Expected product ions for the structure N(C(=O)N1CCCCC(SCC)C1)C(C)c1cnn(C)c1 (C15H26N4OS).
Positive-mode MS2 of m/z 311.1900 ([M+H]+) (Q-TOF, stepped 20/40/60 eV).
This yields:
mz: [79.055, 81.071, 83.061, 96.081, 98.097, 109.077, 124.076, 158.064, 158.101, 160.116, 186.095, 203.122]
height: [65, 117, 60, 43, 43, 999, 135, 220, 79, 38, 962, 51]
label: ["C6H7+", "C6H9+", "C4H7N2+", "C6H10N+", "C6H12N+", "C6H9N2+", "C7H10NO+", "C7H12NOS+", "C8H16NS+", "C8H18NS+", "C9H16NOS+", "C9H19N2OS+"]
CCS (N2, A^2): 175.4
